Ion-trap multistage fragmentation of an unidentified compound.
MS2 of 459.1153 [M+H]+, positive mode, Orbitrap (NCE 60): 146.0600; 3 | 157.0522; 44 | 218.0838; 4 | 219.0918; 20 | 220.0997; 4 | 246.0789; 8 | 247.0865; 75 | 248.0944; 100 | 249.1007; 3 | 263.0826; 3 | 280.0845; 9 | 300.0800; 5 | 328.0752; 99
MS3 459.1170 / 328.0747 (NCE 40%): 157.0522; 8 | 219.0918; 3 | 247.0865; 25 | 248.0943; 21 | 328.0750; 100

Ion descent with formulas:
C21H23N4O4S2+, minus C5H9NOS gives C16H14N3O3S+
Question: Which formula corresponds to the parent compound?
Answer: C21H22N4O4S2
Question: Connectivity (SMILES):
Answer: COc1cccc2c(Nc3ccc(S(N)(=O)=O)cc3)cc(C(=O)N3CCSCC3)nc12
Question: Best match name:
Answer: 4-{[8-METHOXY-2-(THIOMORPHOLINE-4-CARBONYL)QUINOLIN-4-YL]AMINO}BENZENE-1-SULFONAMIDE
